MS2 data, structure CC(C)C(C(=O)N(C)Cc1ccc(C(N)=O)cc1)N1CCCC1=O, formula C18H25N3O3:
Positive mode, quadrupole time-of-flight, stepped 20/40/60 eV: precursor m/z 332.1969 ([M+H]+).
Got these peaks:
69.0342 3 C4H5O+
72.0810 3 C4H10N+
86.0603 10 C4H8NO+
98.0607 6 C5H8NO+
140.1080 100 C8H14NO+
168.1028 20 C9H14NO2+
